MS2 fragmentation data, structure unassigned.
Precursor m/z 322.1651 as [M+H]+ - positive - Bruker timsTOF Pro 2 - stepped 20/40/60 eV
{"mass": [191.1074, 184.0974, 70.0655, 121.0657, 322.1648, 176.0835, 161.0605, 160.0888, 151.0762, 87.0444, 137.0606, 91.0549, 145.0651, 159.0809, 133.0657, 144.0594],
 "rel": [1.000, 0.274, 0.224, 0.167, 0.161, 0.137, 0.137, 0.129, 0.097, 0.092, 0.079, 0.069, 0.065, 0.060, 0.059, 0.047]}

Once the [M+H]+ adduct is accounted for, M = 322.1651 - 1.0073 = 321.1578 Da.
10 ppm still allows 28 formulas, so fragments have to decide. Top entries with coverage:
C17H23NO5 +0.6 ppm, 98%
C10H20FN7O4 +5.4 ppm, 90%
C15H20FN5O2 -7.1 ppm, 100%
C13H19N7O3 +9.0 ppm, 98%
NOTE: C17H23NO5 and C15H20FN5O2 tie on coverage -> reporting C17H23NO5 (+0.6 ppm, RDBE 7)
Product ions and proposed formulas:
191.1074 C12H15O2+, loss of C5H9NO3
184.0974 C9H14NO3+, loss of C8H10O2
176.0835 C11H12O2+, loss of C6H12NO3
161.0605 C10H9O2+, loss of C7H15NO3
160.0888 C11H12O+, loss of C6H12NO4
121.0657 C8H9O+, loss of C9H15NO4
70.0655 C4H8N+, loss of C13H16O5; pyrrolinium (proline/pyrrolidine immonium)
Putative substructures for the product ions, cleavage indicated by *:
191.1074 *CCCC(*)c1ccc(OC)cc1OC
184.0974 *C1CCCN1C(=O)C1COCCO1
176.0835 *CCC(*)c1ccc(OC)cc1OC
161.0605 *CC(*)c1ccc(OC)cc1OC
Formula C17H23NO5 - structure c1(C2CCCN2C(=O)C2COCCO2)ccc(OC)cc1OC.
